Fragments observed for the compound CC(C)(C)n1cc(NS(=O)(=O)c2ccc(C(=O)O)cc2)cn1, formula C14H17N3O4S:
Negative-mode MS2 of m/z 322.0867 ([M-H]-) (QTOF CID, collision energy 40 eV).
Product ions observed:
63.9628:2 [O2S-]
76.0325:18 [C6H4-]
77.0405:7 [C6H5-]
81.0339:4
93.0351:3 [C6H5O-]
138.1036:7 [C7H12N3-]
139.9940:74
141.0016:100 [C6H5O2S-]
202.0656:5 [C7H12N3O2S-]
CCS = 172.3
